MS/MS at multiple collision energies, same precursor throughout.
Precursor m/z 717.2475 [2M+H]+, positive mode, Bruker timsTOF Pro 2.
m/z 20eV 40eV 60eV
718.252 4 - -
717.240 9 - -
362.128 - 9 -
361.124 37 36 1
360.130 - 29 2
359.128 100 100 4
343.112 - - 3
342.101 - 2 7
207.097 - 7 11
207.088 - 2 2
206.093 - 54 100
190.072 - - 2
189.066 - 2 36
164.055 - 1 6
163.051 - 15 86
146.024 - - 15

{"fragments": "206.093 C10H12N3O2+, 189.066 C10H9N2O2+, 163.051 C8H7N2O2+, 146.024 C8H4NO2+", "formula": "C18H19ClN4O2", "smiles": "NC(=O)Nc1cccc(C(=O)N2CCNCC2c2cccc(Cl)c2)c1"}
